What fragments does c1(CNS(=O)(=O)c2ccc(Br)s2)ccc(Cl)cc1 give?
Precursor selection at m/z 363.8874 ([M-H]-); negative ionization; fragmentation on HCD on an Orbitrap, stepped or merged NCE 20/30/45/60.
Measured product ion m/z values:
63.9619:2 64.9698:27 78.9183:32 80.9798:100 94.9829:7 160.9059:5 201.9733:3 283.9607:58 363.8873:64
